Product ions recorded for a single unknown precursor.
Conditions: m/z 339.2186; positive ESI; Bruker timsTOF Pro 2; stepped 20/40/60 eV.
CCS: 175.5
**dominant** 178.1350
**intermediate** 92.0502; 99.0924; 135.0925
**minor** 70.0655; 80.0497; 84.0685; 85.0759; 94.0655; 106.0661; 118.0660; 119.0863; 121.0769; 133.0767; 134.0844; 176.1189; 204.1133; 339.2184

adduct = [M+H]+
precursor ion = C20H27N4O+
formula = C20H26N4O
groups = tertiary amine; urea; benzene ring; pyridine; piperazine
smiles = Cc1cccc(CCNC(=O)N2CCN(Cc3ccccn3)CC2)c1
